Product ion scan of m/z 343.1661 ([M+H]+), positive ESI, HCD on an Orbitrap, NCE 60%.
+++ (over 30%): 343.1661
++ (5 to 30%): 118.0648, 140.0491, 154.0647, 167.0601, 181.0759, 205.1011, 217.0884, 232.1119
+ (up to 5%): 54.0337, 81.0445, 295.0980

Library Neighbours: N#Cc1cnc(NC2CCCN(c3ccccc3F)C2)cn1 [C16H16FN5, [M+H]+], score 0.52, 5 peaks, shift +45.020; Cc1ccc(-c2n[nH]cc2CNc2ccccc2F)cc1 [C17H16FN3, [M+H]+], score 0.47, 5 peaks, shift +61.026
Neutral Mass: 342.1593
Candidate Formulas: C14H25F3N2O2S (-0.2 ppm), C20H18N6 (-1.4 ppm), C16H26ClF3O2 (+4.3 ppm); 28 CHNOPSFCl formulas within 5 ppm
Formula: C20H18N6
Fragments: 295.0980 C19H11N4+
Rdbe: 15
Name: 8-amino-2,3-bis(4-methylphenyl)pyrazino[2,3-d]pyridazin-5-ylamine
Smiles: Cc1ccc(-c2nc3c(N)nnc(N)c3nc2-c2ccc(C)cc2)cc1
